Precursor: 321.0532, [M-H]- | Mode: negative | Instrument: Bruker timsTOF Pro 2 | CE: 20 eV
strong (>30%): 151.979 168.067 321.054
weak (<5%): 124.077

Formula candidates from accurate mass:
C12H13F3N2O3S (+1.8 ppm), C9H20ClFN2O3S2 (+5.2 ppm), C8H13F3N2O8 (-6.0 ppm), C13H12FN4O3P (-8.2 ppm); 94 CHNOPSFCl formulas within 10 ppm
Chemical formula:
C12H13F3N2O3S
Identify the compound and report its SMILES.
O=C(NC1CCC(C(=O)O)CC1)c1ncsc1C(F)(F)F
Common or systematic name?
4-[5-(trifluoromethyl)-1,3-thiazole-4-amido]cyclohexane-1-carboxylic acid
